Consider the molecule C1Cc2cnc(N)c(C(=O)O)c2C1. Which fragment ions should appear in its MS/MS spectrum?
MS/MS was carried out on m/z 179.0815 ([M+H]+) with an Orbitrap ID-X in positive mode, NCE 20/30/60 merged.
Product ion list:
+++ (over 30%): m/z 161.071 [C9H9N2O+], 179.081 [C9H11N2O2+]
++ (5 to 30%): m/z 42.034, 79.054, 92.049 [C6H6N+], 105.045 [C6H5N2+], 106.065 [C7H8N+], 116.049 [C8H6N+], 133.076 [C8H9N2+], 151.086 [C8H11N2O+]
+ (up to 5%): m/z 65.038, 95.049, 121.028, 134.060 [C8H8NO+]
